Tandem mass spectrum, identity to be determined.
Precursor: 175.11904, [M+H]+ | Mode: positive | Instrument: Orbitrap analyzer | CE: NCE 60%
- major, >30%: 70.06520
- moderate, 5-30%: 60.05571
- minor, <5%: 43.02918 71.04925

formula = C6H14N4O2
name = Arginine
smiles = NC(N)=NCCCC(N)C(=O)O
